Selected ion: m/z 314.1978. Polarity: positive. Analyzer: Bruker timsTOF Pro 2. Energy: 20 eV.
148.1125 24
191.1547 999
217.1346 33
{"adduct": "[M+H]+", "candidate_formulas": "C17H23N5O (+0.8 ppm), C16H27NO5 (+5.1 ppm), C10H28N5O4P (+8.4 ppm); 18 CHNOPSFCl formulas within 10 ppm", "formula": "C17H23N5O", "rdbe": "9", "groups": "aniline nitrogen, urea, benzene ring, piperazine, pyrazole", "smiles": "Cc1cccc(N2CCN(C(=O)Nc3cnn(C)c3)CC2)c1C"}
